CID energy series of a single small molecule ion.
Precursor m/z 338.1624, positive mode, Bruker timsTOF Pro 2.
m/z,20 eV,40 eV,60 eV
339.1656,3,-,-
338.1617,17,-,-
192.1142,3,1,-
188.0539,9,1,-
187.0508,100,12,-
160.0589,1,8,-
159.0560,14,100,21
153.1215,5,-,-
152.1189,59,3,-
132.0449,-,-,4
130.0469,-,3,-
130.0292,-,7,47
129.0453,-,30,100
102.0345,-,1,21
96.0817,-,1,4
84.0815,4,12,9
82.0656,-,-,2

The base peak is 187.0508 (C10H7N2O2+) when the collision energy is low and 129.0453 (C8H5N2+) when it is high.
adduct	[M+H]+
fragments	187.0508 C10H7N2O2+; 159.0560 C9H7N2O+; 152.1189 C8H14N3+; 130.0292 C8H4NO+; 129.0453 C8H5N2+; 102.0345 C7H4N+; 84.0815 C5H10N+
formula	C18H19N5O2
smiles	O=C(Cn1cnc2ccccc2c1=O)N1CCCC(n2cccn2)C1
